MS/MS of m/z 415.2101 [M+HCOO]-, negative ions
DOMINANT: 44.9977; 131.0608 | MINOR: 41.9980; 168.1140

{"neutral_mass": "370.2117", "formula": "C19H26N6O2", "fragments": "131.0608 C8H7N2-", "smiles": "n1(CCNC(=O)N2CCC(N3CCNC3=O)CC2)c(C)nc2ccccc21", "instrument": "Orbitrap ID-X", "collision_energy": "NCE 60%"}
